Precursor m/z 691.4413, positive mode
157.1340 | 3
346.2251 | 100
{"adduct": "[2M+H]+", "formula": "C18H27N5O2", "smiles": "CC(C)(C)n1cc(C#N)cc1NC(=O)NCCN1CCCCCC1=O", "instrument": "Bruker timsTOF Pro 2", "collision_energy": "20 eV", "ccs": "256.8"}
